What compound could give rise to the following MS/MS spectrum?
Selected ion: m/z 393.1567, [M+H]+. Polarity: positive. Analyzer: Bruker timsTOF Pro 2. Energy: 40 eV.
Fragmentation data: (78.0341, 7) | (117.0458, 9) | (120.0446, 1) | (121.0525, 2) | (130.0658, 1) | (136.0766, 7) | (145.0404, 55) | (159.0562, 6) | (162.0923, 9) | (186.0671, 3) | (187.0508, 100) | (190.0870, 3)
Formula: C21H20N4O4
Can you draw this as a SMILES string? c1(-c2noc(C)c2C(=O)NC2CCN(c3ccccc3OC)C2=O)ccccn1
